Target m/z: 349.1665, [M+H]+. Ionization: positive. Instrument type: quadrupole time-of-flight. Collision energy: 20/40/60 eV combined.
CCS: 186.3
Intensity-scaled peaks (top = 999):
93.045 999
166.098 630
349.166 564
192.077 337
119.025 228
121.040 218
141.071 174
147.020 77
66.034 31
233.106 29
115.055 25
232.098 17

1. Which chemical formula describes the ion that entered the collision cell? C20H21N4O2+
2. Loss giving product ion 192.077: C11H11N
3. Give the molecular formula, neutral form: C20H20N4O2
4. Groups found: amide, urea, benzene ring, pyridine
5. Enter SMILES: c1cnc(C(=O)N(C)C)cc1NC(=O)NCc1ccc2ccccc2c1
6. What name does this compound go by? N,N-dimethyl-4-({[(naphthalen-2-yl)methyl]carbamoyl}amino)pyridine-2-carboxamide
